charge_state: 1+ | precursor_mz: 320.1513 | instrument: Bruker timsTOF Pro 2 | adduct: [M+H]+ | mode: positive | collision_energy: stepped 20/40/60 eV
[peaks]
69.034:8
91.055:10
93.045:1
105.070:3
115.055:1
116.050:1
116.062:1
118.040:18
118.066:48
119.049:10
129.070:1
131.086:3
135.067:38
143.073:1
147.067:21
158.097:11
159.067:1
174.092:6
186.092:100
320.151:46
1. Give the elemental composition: C18H17N5O
2. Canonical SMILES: Cc1ccc(-c2nc(CCNc3ncnc4[nH]ccc34)co2)cc1
